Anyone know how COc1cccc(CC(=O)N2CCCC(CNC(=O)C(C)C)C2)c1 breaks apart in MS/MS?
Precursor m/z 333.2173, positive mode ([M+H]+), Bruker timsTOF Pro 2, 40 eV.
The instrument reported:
Faint, below 5%: 149.060	161.061
Moderate, 5-30%: 84.081	91.055	96.081	162.092	246.149	263.175
Intense, above 30% of base peak: 98.097	115.124	121.066	185.166
